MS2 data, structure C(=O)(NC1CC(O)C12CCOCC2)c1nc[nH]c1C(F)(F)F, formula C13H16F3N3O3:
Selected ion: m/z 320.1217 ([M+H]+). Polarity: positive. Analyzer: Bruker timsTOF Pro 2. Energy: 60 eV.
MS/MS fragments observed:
strong (>30%): 115.995 135.017 [C4H2F3N2+] 143.006 163.012 [C5H2F3N2O+]
medium (5-30%): 77.039 [C6H5+] 79.055 [C6H7+] 91.055 115.011
weak (<5%): 67.054 [C5H7+] 81.071 [C6H9+] 88.000 93.070 [C7H9+] 95.087 [C7H11+] 103.055 105.070 [C8H9+] 142.021 [C5H2F2N3+]
CCS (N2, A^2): 164.3
